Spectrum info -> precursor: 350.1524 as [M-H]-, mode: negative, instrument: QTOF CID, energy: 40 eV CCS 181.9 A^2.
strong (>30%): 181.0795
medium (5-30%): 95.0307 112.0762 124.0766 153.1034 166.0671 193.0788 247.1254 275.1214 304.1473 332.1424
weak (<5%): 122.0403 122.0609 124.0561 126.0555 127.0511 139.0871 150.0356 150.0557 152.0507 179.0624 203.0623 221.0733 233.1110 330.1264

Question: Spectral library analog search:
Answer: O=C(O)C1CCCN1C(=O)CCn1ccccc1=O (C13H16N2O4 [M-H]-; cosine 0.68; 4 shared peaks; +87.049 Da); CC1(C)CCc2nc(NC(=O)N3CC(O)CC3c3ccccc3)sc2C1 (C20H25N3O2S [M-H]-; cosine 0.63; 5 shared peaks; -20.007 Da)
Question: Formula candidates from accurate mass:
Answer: C17H22FN3O4 (+0.7 ppm), C12H25F4N3O2S (-1.9 ppm), C14H26ClF4NO2 (+2.4 ppm), C20H21N3O3 (+3.9 ppm); 49 CHNOPSFCl formulas within 10 ppm
Question: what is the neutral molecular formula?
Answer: C17H22FN3O4
Question: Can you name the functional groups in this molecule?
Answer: carboxylic acid, amide, tertiary amine, benzene ring, piperidine, aryl fluoride
Question: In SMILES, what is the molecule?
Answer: CNC(=O)C1CCC(C(=O)O)N(CC(=O)NCc2ccc(F)cc2)C1
